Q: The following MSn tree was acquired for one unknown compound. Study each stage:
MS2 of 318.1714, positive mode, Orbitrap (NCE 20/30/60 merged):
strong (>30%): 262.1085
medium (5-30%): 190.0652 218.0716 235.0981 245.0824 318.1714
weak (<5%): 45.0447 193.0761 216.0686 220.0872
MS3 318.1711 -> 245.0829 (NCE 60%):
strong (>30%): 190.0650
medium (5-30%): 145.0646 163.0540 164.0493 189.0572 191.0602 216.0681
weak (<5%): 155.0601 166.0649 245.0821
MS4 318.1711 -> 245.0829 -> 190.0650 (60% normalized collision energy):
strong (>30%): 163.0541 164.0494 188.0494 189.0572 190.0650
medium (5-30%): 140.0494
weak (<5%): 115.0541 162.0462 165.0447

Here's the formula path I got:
C19H20N5+ -(C4H11N)-> C15H9N4+ -(CHN3)-> C14H8N+
adduct: [M+H]+
formula: C19H19N5
smiles: CC(C)(C)n1nc(-c2cccc3ccccc23)c2c(N)ncnc21
